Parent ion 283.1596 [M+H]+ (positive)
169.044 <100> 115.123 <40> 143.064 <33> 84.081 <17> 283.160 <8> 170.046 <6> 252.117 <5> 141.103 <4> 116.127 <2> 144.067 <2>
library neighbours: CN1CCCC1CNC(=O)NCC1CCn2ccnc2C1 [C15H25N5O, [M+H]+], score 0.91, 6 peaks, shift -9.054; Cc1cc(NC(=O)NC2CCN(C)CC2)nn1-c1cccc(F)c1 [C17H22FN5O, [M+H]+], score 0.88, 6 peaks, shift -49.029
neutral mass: 282.1514
candidate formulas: C13H22N4OS (+3.2 ppm), C12H24ClFN2O2 (+4.6 ppm), C15H23ClN2O (+8.6 ppm); 18 CHNOPSFCl formulas within 10 ppm
formula: C13H22N4OS
fragments: 252.117 C12H18N3OS+; 169.044 C7H9N2OS+; 143.064 C6H11N2S+; 115.123 C6H15N2+; 84.081 C5H10N+
smiles: CCc1nc(NC(=O)N2CCCC2CNC)sc1C
instrument: Bruker timsTOF Pro 2
collision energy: 20 eV
ccs: 166.5
